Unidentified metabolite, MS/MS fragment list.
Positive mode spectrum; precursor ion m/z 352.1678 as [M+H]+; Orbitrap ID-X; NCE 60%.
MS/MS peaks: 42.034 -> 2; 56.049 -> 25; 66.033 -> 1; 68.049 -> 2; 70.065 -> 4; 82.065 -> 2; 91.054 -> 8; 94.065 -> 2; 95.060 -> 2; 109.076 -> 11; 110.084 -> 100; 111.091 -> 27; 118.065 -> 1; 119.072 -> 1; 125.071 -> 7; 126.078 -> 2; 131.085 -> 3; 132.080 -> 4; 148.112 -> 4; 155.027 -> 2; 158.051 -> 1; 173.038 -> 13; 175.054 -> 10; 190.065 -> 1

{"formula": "C17H25N3O3S", "smiles": "CCC(CNS(=O)(=O)c1c(C)nn(C)c1C)(OC)c1ccccc1"}
